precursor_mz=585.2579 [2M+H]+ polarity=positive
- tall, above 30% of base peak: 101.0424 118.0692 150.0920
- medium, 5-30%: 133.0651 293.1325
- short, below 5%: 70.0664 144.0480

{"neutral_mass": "292.1245", "formula": "C15H20N2O2S", "fragments": "150.0920 C9H12NO+, 133.0651 C9H9O+, 118.0692 C5H12NS+, 101.0424 C5H9S+", "smiles": "CSC1(CNC(=O)NC2COc3ccccc3C2)CC1", "instrument": "Bruker timsTOF Pro 2", "collision_energy": "40 eV", "ccs": "240.8"}
